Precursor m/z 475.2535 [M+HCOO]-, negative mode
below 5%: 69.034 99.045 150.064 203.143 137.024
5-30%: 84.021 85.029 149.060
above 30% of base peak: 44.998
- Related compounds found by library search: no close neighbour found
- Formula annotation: C22H38O8
- Structure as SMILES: COC1OC(OC)C(O)(CCC2(C)C(C)CCC3(C)C2CC(O)C(O)C32CO2)C1O
- MS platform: Orbitrap ID-X
- CE: 60% (normalized)
